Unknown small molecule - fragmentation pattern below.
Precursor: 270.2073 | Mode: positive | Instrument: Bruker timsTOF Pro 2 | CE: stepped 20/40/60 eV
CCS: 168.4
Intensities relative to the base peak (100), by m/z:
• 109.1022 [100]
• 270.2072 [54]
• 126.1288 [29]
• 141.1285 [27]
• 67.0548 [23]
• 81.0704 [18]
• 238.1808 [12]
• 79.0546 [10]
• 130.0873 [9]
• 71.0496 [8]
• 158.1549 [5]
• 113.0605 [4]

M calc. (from [M+H]+): 270.2073 - 1.0073 = 269.2000 Da
The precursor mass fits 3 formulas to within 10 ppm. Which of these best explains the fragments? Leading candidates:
C15H27NO3 +3.5 ppm, 100%
C13H24FN5 -5.8 ppm, 74%
C8H24FN7O2 +9.2 ppm, 5%
Under C15H27NO3, m/z 141.1285 reads as C9H17O+; under C13H24FN5 it has no valid formula.
Scoring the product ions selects C15H27NO3 (mass error +3.5 ppm, RDBE 3).
Here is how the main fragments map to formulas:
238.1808 C14H24NO2+, loss of methanol (CH4O)
141.1285 C9H17O+, loss of C6H11NO2
126.1288 C8H16N+, loss of C7H12O3
109.1022 C8H13+, loss of C7H15NO3
81.0704 C6H9+, loss of C9H19NO3
79.0546 C6H7+, loss of C9H21NO3
67.0548 C5H7+, loss of C10H21NO3
Parts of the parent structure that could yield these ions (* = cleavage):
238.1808 *C1C(C)(C)C(NC(=O)CC2CCCO2)C1(C)C
141.1285 *C1C(C)(C)C(OC)C1(C)C
126.1288 *NC1C(C)(C)C(*)C1(C)C
109.1022 *C1C(C)(C)C(*)C1(C)C
Formula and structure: C15H27NO3; COC1C(C)(C)C(NC(=O)CC2CCCO2)C1(C)C
Can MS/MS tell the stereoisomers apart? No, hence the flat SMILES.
